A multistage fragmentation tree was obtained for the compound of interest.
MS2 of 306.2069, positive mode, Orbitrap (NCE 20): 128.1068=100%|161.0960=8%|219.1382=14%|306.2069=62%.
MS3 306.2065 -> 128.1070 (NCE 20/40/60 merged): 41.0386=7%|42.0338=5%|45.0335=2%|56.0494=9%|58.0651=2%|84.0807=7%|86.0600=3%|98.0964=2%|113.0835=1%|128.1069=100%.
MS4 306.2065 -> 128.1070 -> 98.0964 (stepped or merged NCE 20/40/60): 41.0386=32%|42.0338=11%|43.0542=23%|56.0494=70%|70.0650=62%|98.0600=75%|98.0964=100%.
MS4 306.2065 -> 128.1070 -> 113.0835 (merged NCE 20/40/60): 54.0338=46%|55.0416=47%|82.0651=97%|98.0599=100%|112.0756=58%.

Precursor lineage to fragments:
C18H28NO3+ -(C11H14O2)-> C7H14NO+ -(CH2O)-> C6H12N+
C18H28NO3+ -(C11H14O2)-> C7H14NO+ -(CH3)-> C6H11NO+
1. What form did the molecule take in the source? [M+H]+
2. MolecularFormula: C18H27NO3
3. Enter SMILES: CC(CN1CCOCC1)OC(=O)c1ccc(C(C)(C)C)cc1
